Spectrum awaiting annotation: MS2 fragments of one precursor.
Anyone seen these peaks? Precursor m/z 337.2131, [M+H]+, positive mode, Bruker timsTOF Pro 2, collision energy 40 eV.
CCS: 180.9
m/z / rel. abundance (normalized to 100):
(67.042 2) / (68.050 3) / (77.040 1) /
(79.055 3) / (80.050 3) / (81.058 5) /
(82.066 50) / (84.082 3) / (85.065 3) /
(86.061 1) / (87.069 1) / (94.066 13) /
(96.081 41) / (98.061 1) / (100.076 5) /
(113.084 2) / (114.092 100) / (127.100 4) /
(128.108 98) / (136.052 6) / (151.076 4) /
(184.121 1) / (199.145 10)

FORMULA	C18H28N2O4
SMILES	O(C)C1CC(CN(C)C(=O)COc2ccc(C)cc2OC)N(C)C1
